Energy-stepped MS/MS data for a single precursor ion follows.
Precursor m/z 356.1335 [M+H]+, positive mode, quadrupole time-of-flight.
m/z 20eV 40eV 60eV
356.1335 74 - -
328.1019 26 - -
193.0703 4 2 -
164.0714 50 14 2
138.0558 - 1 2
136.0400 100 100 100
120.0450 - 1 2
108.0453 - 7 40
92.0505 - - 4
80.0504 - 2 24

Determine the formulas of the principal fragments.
328.1019 C13H13F3N5O2+, 164.0714 C9H10NO2+, 136.0400 C7H6NO2+
Which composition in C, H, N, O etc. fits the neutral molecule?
C15H16F3N5O2
Annotation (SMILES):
CCOc1nc(C)ccc1C(=O)N1CCn2c(nnc2C(F)(F)F)C1
